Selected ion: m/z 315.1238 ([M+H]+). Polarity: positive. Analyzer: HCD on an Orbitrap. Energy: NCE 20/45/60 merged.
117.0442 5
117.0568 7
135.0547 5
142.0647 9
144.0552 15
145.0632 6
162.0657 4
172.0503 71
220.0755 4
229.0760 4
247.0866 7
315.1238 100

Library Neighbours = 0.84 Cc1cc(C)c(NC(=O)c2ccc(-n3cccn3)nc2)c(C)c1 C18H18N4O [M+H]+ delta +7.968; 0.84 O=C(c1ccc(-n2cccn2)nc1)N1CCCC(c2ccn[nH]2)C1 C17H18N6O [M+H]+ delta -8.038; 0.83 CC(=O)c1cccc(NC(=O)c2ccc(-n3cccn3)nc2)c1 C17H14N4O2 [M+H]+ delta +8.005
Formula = C19H14N4O
Precursor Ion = C19H15N4O+
Fragments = 247.0866 C16H11N2O+; 229.0760 C16H9N2+; 172.0503 C9H6N3O+; 145.0632 C8H7N3+; 144.0552 C8H6N3+; 142.0647 C10H8N+
Smiles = O=C(Nc1ccc2ccccc2c1)c1ccc(-n2cccn2)nc1
Name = N-(2-naphthyl)-6-(1H-pyrazol-1-yl)nicotinamide
